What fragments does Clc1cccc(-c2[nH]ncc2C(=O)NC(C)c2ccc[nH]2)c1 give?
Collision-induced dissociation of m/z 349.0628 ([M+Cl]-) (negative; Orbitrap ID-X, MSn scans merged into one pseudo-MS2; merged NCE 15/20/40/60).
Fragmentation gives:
41.998:18 177.022:23 220.028:100 313.086:74
